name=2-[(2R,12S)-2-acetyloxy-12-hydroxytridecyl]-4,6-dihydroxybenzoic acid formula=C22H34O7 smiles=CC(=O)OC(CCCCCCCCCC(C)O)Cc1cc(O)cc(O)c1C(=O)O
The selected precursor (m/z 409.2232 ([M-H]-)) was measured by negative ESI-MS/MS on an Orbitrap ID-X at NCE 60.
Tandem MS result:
349.2001 43
305.2111 100
287.2007 27 C19H27O2-
263.2008 33 C17H27O2-
160.0168 41 C9H4O3-
149.0246 32 C8H5O3-
148.0533 29 C9H8O2-
130.0426 47
